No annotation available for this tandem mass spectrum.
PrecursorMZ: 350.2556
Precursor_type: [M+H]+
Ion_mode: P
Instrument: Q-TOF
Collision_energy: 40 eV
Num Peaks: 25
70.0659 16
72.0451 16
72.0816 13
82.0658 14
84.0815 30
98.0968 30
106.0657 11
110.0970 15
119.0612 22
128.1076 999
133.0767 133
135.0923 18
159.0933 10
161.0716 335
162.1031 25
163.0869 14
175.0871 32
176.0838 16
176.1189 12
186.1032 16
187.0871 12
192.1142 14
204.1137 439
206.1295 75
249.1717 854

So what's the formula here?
C18H31N5O2
Functional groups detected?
amide, tertiary amine, piperidine, morpholine, pyrazole
Candidate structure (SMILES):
CC1CN(CCN2CCCC(c3n[nH]cc3C(=O)N(C)C)C2)CCO1
